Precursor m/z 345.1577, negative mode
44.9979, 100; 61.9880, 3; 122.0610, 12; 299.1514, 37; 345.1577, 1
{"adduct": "[M+HCOO]-", "neutral_mass": "300.1586", "candidate_formulas": "C10H26Cl2N6 (-0.3 ppm), C13H21FN4O3 (-0.9 ppm), C16H20N4O2 (+2.9 ppm), C10H22F2N4O4 (-4.7 ppm); 12 CHNOPSFCl formulas within 5 ppm", "formula": "C16H20N4O2", "fragments": "299.1514 C16H19N4O2-; 122.0610 C7H8NO-", "smiles": "COc1cccc(NC(=O)NC2CCCc3nn(C)cc32)c1", "instrument": "Orbitrap ID-X", "collision_energy": "NCE 15%"}
